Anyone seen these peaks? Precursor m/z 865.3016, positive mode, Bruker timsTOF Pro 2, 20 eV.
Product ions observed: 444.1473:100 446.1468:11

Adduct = [2M+Na]+
Formula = C22H23N5O2S
Rdbe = 14
